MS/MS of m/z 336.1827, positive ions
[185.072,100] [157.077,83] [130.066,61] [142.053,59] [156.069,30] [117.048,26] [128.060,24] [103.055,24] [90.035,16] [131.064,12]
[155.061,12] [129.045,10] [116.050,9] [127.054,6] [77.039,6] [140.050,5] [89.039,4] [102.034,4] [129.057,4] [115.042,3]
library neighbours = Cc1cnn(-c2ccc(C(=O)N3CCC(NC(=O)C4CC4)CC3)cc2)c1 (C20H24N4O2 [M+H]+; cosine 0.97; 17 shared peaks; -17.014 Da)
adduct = [M+H]+
candidate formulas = C11H23ClFN9 (+1.6 ppm), C19H21N5O (+2.4 ppm), C17H26N3O2P (-2.5 ppm), C15H26FNO6 (+3.0 ppm), C19H29NS2 (+3.8 ppm); 26 CHNOPSFCl formulas within 10 ppm
formula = C19H21N5O
fragments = 185.072 C11H9N2O+; 157.077 C10H9N2+; 156.069 C10H8N2+; 155.061 C10H7N2+; 142.053 C9H6N2+; 130.066 C9H8N+; 116.050 C8H6N+; 90.035 C6H4N+
diagnostic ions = 77.039 = phenyl
name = 4-methyl-1-(4-{2-[(1H-pyrazol-1-yl)methyl]pyrrolidine-1-carbonyl}phenyl)-1H-pyrazole
smiles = C1CC(Cn2cccn2)N(C(=O)c2ccc(-n3cc(C)cn3)cc2)C1
instrument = Bruker timsTOF Pro 2
collision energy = 60 eV
ccs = 187.2
